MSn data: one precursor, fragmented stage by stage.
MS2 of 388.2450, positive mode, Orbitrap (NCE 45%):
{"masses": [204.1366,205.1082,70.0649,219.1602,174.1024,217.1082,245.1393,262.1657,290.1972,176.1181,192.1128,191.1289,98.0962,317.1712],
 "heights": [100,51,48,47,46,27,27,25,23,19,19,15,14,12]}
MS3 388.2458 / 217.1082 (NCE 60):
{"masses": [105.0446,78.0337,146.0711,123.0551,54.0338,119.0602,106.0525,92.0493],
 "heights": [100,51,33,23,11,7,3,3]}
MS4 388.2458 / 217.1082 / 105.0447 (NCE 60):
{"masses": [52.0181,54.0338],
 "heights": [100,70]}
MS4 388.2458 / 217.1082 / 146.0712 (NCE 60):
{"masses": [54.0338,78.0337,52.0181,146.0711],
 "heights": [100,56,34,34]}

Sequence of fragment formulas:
C19H30N7O2+, minus C8H17N3O gives C11H13N4O+, minus C5H8N2O gives C6H5N2+
C19H30N7O2+, minus C8H17N3O gives C11H13N4O+, minus C3H5NO gives C8H8N3+
Precursor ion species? [M+H]+. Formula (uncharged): C19H29N7O2. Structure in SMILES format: CCc1noc(CN(C)C(=O)c2nc(C)c(C)c(N3CCC(N(C)C)C3)n2)n1.
